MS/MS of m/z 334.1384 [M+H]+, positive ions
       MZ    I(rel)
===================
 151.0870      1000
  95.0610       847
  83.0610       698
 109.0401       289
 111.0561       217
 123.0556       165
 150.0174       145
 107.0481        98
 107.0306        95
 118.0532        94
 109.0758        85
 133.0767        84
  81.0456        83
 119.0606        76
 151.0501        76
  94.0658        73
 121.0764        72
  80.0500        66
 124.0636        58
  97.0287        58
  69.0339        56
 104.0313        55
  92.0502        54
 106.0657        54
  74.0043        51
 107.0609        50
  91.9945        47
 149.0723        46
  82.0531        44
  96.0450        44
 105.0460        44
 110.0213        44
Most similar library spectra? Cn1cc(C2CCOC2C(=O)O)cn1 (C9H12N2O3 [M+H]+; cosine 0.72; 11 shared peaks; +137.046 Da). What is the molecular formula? C14H18F3N3O3. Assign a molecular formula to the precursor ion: C14H19F3N3O3+. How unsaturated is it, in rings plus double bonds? 6. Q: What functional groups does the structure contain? amide, methoxy, pyrazole, trifluoromethyl. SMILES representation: FC(F)(F)C1(OC)CN(C(=O)C2CCOC2c2ccnn2C)C1. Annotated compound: 5-[(2R,3R)-3-[3-methoxy-3-(trifluoromethyl)azetidine-1-carbonyl]oxolan-2-yl]-1-methyl-1H-pyrazole. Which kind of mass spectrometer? Bruker timsTOF Pro 2. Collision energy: 60 eV. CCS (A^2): 171.7.
